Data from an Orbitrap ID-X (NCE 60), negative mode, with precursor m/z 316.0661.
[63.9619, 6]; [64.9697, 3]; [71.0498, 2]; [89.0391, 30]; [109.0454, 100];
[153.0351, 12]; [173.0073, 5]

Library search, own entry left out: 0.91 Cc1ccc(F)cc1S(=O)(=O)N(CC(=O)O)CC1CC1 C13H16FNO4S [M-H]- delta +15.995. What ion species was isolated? [M-H]-. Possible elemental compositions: C8H15Cl2F2N7 (-0.1 ppm), C13H16FNO5S (+0.2 ppm), C11H10F3N5O3 (-0.6 ppm), C11H18F3NO2S2 (+0.9 ppm), C16H15NO4S (+3.8 ppm); 28 CHNOPSFCl formulas within 5 ppm. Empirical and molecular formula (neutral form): C13H16FNO5S. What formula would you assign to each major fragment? 173.0073 C7H6FO2S-; 109.0454 C7H6F-; 89.0391 C7H5-; 63.9619 O2S-. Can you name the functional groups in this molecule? carboxylic acid; alcohol; sulfonamide; benzene ring; aryl fluoride. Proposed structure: CCC1(O)CN(S(=O)(=O)c2cc(C(=O)O)cc(F)c2C)C1.
